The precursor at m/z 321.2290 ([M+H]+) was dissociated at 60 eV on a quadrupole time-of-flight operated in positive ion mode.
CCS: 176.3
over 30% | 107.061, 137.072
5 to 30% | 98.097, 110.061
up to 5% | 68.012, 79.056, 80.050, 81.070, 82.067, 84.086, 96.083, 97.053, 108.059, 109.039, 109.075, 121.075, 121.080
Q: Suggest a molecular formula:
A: C17H28N4O2
Q: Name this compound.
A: 4-{[1-({1H,4H,6H,7H-pyrano[4,3-c]pyrazol-3-yl}methyl)piperidin-2-yl]methyl}morpholine
Q: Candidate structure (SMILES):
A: C1CCN(Cc2n[nH]c3c2COCC3)C(CN2CCOCC2)C1
